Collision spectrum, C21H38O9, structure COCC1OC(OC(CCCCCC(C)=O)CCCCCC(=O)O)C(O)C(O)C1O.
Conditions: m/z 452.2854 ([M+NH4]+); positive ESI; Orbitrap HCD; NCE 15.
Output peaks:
[241.1801,1.00] C14H25O3+,[259.1905,0.66] C14H27O4+,[223.1696,0.41] C14H23O2+,[239.1493,0.03]
